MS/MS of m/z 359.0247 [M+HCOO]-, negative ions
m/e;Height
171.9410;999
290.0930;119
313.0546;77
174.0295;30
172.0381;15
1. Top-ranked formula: C12H15BrN2O3
2. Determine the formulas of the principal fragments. 171.9410 C5H3BrNO-
3. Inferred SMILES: COC(=O)CN1CCC(Oc2cncc(Br)c2)C1
4. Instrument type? Bruker timsTOF Pro 2
5. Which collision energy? 20 eV
6. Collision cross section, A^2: 176.6
